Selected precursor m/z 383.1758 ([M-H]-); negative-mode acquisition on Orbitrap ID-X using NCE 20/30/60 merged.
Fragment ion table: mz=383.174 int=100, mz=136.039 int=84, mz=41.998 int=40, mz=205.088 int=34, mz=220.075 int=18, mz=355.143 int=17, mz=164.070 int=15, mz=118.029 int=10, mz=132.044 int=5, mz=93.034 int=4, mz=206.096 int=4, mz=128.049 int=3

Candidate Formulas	C22H28ClF3 (-0.2 ppm), C25H24N2O2 (-1.8 ppm), C19H35Cl2FS (+2.7 ppm), C19H30Cl2N4 (-4.4 ppm); 43 CHNOPSFCl formulas within 5 ppm
Formula	C25H24N2O2
Neutral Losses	C2H4 (ethylene) to 355.143
Smiles	c1ccc(OCC)c(C(=O)NCC(c2ccccc2)c2c[nH]c3ccccc23)c1
